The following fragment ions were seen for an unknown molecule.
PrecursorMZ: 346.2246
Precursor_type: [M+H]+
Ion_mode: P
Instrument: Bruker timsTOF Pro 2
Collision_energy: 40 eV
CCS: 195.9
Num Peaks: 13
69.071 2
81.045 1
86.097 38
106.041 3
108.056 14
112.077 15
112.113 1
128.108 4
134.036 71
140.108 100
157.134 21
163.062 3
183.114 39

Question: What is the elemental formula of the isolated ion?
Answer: C18H28N5O2+
Question: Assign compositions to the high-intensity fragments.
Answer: 183.114 C9H15N2O2+, 157.134 C8H17N2O+, 140.108 C8H14NO+, 134.036 C6H4N3O+, 86.097 C5H12N+
Question: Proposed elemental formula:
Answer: C18H27N5O2
Question: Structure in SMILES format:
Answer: CC(C)(C)n1cc(C#N)cc1NC(=O)NCCC(=O)N1CCCCC1
